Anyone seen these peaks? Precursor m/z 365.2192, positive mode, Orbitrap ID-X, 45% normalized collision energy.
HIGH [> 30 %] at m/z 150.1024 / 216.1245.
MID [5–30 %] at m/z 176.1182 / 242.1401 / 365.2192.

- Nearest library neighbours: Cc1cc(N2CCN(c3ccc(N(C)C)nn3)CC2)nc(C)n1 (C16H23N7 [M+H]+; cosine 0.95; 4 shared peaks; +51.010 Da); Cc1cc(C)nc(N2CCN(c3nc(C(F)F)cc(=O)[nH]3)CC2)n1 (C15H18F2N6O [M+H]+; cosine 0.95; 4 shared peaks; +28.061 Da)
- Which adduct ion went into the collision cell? [M+H]+
- Which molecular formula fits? C19H24N8
- Which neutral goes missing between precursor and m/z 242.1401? C6H9N3
- Which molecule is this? 4-(3,5-dimethyl-1H-pyrazol-1-yl)-6-[4-(5,6-dimethylpyrimidin-4-yl)piperazin-1-yl]pyrimidine
- Annotated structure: Cc1cc(C)n(-c2cc(N3CCN(c4ncnc(C)c4C)CC3)ncn2)n1
